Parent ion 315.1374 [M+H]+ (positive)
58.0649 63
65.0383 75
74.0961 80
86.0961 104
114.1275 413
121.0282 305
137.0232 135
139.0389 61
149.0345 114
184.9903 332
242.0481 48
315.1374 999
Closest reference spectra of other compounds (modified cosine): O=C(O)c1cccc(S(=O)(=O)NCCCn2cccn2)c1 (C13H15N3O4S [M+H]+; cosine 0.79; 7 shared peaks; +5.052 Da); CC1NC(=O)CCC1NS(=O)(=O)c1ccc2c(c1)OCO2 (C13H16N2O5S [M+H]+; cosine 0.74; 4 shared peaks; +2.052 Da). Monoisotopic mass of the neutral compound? 314.1300. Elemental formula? C14H22N2O4S. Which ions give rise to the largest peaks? 184.9903 C7H5O4S+; 121.0282 C7H5O2+; 114.1275 C7H16N+. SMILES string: CCN(CC)C(C)CNS(=O)(=O)c1ccc2c(c1)OCO2. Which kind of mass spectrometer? Orbitrap ID-X. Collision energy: NCE 20/45/60 merged.
